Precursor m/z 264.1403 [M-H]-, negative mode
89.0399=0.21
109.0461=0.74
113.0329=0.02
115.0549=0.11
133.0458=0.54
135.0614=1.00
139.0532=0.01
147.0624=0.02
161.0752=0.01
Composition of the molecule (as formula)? C15H20FNO2. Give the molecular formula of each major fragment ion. 135.0614 C9H8F-; 133.0458 C9H6F-; 115.0549 C9H7-; 109.0461 C7H6F-; 89.0399 C7H5-. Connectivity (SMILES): O=C(O)CCN1CCC(Cc2cccc(F)c2)CC1. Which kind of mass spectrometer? Bruker timsTOF Pro 2. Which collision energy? 60 eV. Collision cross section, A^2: 171.3.
